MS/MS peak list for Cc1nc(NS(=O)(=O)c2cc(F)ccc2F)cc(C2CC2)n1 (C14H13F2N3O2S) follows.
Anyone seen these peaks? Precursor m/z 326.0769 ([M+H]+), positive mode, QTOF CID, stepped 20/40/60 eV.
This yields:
- Big peaks: 326.0775 [C14H14F2N3O2S+]
- Mid-size peaks: 80.0495	81.0572	107.0609 [C6H7N2+]	108.0685 [C6H8N2+]	113.0202 [C6H3F2+]	122.0840 [C7H10N2+]	134.0717 [C7H8N3+]	148.0874 [C8H10N3+]	149.0952
- Small peaks: 123.0903	151.0870	176.9818 [C6H3F2O2S+]	212.0490 [C8H10N3O2S+]
CCS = 171.8
